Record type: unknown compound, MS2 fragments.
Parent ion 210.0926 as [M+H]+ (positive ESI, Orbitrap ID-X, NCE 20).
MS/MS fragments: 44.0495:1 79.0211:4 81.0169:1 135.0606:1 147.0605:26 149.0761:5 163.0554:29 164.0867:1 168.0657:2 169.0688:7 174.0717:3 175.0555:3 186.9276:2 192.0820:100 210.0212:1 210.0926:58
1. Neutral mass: 209.0852
2. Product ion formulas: 192.0820 C11H11FNO+, 163.0554 C10H8FO+, 147.0605 C10H8F+
3. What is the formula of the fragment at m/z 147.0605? C10H8F+
4. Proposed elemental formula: C11H12FNO2
5. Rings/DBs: 6
6. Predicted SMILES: O=C(O)C1CNCC1c1cccc(F)c1
